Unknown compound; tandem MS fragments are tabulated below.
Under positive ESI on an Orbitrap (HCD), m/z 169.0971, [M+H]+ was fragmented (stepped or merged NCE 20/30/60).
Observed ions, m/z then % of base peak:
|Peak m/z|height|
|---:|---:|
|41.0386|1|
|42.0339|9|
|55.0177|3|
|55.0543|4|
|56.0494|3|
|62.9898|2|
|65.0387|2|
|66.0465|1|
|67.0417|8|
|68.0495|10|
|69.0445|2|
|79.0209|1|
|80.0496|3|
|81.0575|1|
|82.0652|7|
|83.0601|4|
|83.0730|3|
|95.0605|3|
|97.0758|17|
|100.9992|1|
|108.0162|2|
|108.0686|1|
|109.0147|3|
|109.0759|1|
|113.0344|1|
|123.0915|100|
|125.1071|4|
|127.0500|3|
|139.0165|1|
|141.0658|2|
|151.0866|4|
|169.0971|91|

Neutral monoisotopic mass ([M+H]+): 169.0971 - 1.0073 = 168.0898 Da
The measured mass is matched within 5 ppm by C8H12N2O2 alone (-0.3 ppm, RDBE 4).
Fragment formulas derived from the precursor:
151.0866 C8H11N2O+, loss of water (H2O)
125.1071 C7H13N2+, loss of carbon dioxide (CO2)
123.0915 C7H11N2+, loss of formic acid (or H2O + CO) (CH2O2)
97.0758 C5H9N2+, loss of C3H4O2
95.0605 C5H7N2+, loss of C3H6O2
83.0601 C4H7N2+, loss of C4H6O2
Bond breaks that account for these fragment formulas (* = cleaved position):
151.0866 *C(=O)C(C)c1c(C)n[nH]c1C
125.1071 *C(C)c1c(C)n[nH]c1C
123.0915 *C(C)c1c(C)n[nH]c1C
97.0758 *c1c(C)n[nH]c1C
The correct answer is 2-(3,5-dimethyl-1H-pyrazol-4-yl)propanoic acid, C8H12N2O2, SMILES O=C(O)C(C)c1c(C)n[nH]c1C.
